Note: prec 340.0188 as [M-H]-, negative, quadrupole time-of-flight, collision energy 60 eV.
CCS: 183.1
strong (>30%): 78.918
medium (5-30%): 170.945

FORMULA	C14H16BrNO4
FRAGMENTS	170.945 C6H4BrO-; 78.918 Br-
SMILES	CC(Oc1cccc(Br)c1)C(=O)N1CCC(C(=O)O)C1
